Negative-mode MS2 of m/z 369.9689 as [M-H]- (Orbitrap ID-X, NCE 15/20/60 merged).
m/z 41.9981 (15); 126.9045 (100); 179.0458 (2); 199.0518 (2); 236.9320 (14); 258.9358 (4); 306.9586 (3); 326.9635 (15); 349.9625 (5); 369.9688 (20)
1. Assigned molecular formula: C9H11FIN3O4
2. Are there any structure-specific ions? 126.9045 = iodide, 41.9981 = cyanate
3. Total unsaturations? 5
4. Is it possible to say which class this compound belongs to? Pyrimidine nucleosides / Pyrimidine 2-deoxyribonucleosides
5. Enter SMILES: n1(C2OC(CO)C(O)C2F)cc(I)c(N)nc1=O
6. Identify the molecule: Fiacitabine
